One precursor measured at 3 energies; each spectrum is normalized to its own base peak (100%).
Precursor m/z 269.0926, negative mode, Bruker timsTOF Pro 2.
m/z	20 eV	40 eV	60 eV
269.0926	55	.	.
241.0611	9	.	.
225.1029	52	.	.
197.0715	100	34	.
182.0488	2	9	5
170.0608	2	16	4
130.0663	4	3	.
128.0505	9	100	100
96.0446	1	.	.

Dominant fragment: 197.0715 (C12H9N2O-) at low energy, 128.0505 (C9H6N-) at high energy.
1. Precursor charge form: [M-H]-
2. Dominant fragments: 225.1029 C14H13N2O-; 197.0715 C12H9N2O-; 128.0505 C9H6N-
3. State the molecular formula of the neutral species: C15H14N2O3
4. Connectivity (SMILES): O=C(NC1(C(=O)O)CCC1)c1ccc2ncccc2c1
